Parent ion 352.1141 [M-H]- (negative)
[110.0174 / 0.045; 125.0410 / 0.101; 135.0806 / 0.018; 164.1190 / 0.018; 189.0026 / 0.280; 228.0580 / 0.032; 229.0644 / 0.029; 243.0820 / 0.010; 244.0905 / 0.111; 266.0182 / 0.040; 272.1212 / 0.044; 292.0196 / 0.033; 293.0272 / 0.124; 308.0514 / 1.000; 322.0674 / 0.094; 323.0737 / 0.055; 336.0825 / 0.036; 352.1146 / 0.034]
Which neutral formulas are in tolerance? C16H20FN3O3S (+1.2 ppm), C14H22F3N3S2 (+1.8 ppm), C15H19N3O7 (-2.6 ppm), C17H13F2N7 (+3.8 ppm), C11H18F3N7OS (-9.0 ppm); 83 CHNOPSFCl formulas within 10 ppm. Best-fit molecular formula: C16H20FN3O3S. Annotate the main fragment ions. 308.0514 C13H11FN3O3S-; 293.0272 C12H8FN3O3S-; 189.0026 C7H6FO3S-. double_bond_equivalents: 8. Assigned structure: CCN(CC)c1ccc(NS(=O)(=O)c2ccc(F)c(OC)c2)cn1. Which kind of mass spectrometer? Bruker timsTOF Pro 2. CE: 40 eV. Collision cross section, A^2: 183.9.
